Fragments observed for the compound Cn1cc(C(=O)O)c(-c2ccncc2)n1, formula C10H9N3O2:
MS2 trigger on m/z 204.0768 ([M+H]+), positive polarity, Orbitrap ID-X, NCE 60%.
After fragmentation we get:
major [30-100%]: m/z 117.0569 105.0443 130.0648 160.0866
moderate [5-30%]: m/z 186.0659 103.0539 104.0491 204.0765 90.0461 95.0488 131.0725 93.0569 131.0601 80.0491 79.0413 77.0382 159.0548
minor [0-5%]: m/z 115.0538 92.0491 132.0440
